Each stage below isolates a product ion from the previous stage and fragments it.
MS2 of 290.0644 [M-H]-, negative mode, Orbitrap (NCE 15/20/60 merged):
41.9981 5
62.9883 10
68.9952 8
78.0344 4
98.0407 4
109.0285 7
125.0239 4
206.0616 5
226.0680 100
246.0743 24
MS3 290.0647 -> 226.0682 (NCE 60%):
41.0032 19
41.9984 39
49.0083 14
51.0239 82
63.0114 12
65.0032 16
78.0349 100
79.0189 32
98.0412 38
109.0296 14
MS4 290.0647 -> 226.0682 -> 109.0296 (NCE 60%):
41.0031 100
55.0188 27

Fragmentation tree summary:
C12H11F3NO4- -(CHFO2)-> C11H10F2NO2- -(C5H5F2N)-> C6H5O2-
Formula: C12H12F3NO4
Smiles: Cc1ccc(C(=O)N2CCC(C(=O)O)(C(F)(F)F)C2)o1
Name: 1-(5-methylfuran-2-carbonyl)-3-(trifluoromethyl)pyrrolidine-3-carboxylic acid
